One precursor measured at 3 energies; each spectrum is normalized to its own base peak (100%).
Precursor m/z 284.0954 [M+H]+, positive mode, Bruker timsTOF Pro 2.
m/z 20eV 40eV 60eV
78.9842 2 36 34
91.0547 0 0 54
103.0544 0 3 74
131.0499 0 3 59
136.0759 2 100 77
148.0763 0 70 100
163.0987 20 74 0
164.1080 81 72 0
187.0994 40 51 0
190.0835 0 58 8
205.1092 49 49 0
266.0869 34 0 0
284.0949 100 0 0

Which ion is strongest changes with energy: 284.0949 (C13H18NO4S+) at the low end, 148.0763 (C9H10NO+) at the high end.
Fragments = 266.0869 C13H16NO3S+; 205.1092 C12H15NO2+; 187.0994 C12H13NO+; 164.1080 C10H14NO+; 148.0763 C9H10NO+; 136.0759 C8H10NO+; 131.0499 C9H7O+; 103.0544 C8H7+
Formula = C13H17NO4S
Smiles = CC1CCN(C(=O)CS(C)(=O)=O)c2c(O)cccc21
